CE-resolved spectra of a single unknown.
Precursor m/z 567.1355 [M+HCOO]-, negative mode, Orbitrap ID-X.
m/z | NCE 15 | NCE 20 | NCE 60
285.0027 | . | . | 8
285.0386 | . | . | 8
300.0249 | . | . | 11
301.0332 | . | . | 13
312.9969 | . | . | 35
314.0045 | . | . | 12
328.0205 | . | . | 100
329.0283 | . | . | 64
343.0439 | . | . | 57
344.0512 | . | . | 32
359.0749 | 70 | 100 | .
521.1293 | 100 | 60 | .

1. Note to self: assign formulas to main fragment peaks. 521.1293 C24H25O13-, 344.0512 C17H12O8-, 343.0439 C17H11O8-, 301.0332 C15H9O7-, 300.0249 C15H8O7-
2. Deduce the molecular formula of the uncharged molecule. C24H26O13
3. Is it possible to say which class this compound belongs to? Phenylpropanoids and polyketides > Isoflavonoids > Isoflavonoid O-glycosides
4. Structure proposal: COc1cc(OC)c(-c2coc3cc(OC4OC(CO)C(O)C(O)C4O)c(OC)c(O)c3c2=O)cc1O
